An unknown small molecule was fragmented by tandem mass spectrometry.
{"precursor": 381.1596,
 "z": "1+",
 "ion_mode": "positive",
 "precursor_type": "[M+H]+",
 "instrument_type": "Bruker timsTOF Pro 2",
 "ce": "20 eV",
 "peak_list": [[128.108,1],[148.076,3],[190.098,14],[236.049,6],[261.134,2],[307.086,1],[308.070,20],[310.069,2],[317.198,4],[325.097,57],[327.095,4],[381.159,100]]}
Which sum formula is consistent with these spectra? C17H24N4O4S. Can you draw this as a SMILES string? COc1ccc(-c2nnc(S(=O)(=O)C(C)C(=O)NC(C)(C)C)n2C)cc1.
